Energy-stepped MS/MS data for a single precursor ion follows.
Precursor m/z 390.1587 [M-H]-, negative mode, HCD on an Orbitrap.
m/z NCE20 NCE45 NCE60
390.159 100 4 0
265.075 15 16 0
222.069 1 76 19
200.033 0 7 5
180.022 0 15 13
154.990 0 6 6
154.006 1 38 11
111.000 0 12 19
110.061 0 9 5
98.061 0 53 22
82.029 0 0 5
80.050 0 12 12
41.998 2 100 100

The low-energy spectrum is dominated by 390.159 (C20H25ClN3O3-), the high-energy spectrum by 41.998 (CNO-).
- State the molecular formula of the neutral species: C20H26ClN3O3
- Enter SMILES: c1cc(Cl)ccc1C(=O)N1CCCC(C(=O)NC2CC(=O)N(C(C)C)C2)C1
